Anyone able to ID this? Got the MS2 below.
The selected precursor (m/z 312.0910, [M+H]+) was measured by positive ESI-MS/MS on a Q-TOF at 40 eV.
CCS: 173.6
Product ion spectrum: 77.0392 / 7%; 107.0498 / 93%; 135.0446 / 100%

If [M+H]+ is correct, the neutral compound is 312.0910 - 1.0073 = 311.0837 Da.
Of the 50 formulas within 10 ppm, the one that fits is C14H17NO5S (+3.1 ppm, RDBE 7).
Here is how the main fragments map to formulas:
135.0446 C8H7O2+, loss of C6H11NO3S
107.0498 C7H7O+, loss of C7H11NO4S
77.0392 C6H5+, loss of C8H13NO5S; phenyl
Product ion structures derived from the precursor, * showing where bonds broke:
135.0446 *Cc1ccc(C(=O)O)cc1
107.0498 *C(=O)c1ccc(*)cc1
77.0392 *c1ccc(*)cc1
Confirmed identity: 4-{[1-(1,1-dioxo-1lambda6-thiolan-2-yl)-N-methylformamido]methyl}benzoic acid, C14H17NO5S, CN(Cc1ccc(C(=O)O)cc1)C(=O)C1CCCS1(=O)=O
